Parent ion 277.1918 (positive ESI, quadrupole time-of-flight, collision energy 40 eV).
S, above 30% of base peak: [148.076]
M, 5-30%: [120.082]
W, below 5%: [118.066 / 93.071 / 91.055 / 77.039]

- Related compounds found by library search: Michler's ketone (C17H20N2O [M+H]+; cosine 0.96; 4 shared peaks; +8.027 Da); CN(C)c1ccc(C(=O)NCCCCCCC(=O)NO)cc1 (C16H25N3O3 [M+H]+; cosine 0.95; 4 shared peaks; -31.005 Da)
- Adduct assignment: [M+H]+
- So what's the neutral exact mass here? 276.1838
- Candidate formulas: C9H24N8S (+0.2 ppm), C16H24N2O2 (+2.7 ppm), C14H29O3P (-3.3 ppm), C15H29ClO2 (-3.9 ppm); 8 CHNOPSFCl formulas within 10 ppm
- Neutral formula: C16H24N2O2
- For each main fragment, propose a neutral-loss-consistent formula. 148.076 C9H10NO+, 120.082 C8H10N+
- Title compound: N-[(1s,3s)-3-(propan-2-yloxy)cyclobutyl]-4,5,6,7-tetrahydro-1H-indole-2-carboxamide
- Can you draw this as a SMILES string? CC(C)OC1CC(NC(=O)c2cc3c([nH]2)CCCC3)C1
